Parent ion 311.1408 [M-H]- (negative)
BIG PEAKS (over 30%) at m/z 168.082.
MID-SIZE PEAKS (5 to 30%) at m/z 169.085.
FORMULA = C18H20N2O3
FRAGMENTS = 168.082 C12H10N-
SMILES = C(=O)(NCC(C)CC(=O)O)c1ccc(-c2ccccc2)nc1C
NAME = 3-methyl-4-[(2-methyl-6-phenylpyridin-3-yl)formamido]butanoic acid
INSTRUMENT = Bruker timsTOF Pro 2
COLLISION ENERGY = 40 eV
CCS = 184.9
